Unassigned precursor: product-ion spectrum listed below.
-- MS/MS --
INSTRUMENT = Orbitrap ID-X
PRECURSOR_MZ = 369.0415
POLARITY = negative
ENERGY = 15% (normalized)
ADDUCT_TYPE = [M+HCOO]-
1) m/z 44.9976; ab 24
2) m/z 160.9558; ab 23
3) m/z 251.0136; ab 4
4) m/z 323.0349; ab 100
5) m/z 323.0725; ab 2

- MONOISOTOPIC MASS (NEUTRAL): 324.0432
- Which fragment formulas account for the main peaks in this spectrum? 323.0349 C15H13Cl2N2O2-, 160.9558 C6H3Cl2O-
- Neutral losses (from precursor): CH2O2 (formic acid from the adduct) to 323.0349
- Best-fit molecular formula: C15H14Cl2N2O2
- Enter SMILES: CC(Oc1ccc(Cl)cc1Cl)C(=O)NCc1ccncc1
